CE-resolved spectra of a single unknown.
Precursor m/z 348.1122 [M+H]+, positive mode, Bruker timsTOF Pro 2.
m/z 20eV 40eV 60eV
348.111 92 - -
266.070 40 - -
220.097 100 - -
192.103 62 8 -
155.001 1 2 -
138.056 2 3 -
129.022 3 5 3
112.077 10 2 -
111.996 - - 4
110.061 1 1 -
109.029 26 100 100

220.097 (C12H14NO3+) rules the low-energy spectrum, and 109.029 (C6H5O2+) rules the high-energy one.
fragments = 266.070 C12H13ClN3O2+, 220.097 C12H14NO3+, 192.103 C11H14NO2+, 109.029 C6H5O2+
formula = C17H18ClN3O3
name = N-(5-chloropyridin-2-yl)-1-(5-methylfuran-2-carbonyl)piperidine-4-carboxamide
smiles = C1CN(C(=O)c2ccc(C)o2)CCC1C(=O)Nc1ccc(Cl)cn1
